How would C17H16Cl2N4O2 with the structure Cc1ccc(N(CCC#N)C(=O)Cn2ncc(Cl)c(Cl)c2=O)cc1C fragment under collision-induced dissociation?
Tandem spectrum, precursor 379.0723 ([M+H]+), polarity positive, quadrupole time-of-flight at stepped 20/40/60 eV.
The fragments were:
	204.957=61% [C6H3Cl2N2O2+]
	176.962=100% [C5H3Cl2N2O+]
	149.951=16%
Ion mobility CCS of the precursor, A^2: 182.2
